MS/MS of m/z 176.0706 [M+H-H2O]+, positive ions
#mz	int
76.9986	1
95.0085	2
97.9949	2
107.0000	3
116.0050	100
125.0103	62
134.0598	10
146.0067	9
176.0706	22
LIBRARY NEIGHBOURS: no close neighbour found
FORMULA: C10H11NO3
PRECURSOR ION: C10H10NO2+
NEUTRAL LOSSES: C2H2O (ketene) to 134.0598
SMILES: c1(N(C)C(C)=O)ccccc1C(=O)O
INSTRUMENT: Orbitrap ID-X
COLLISION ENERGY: 20% (normalized)
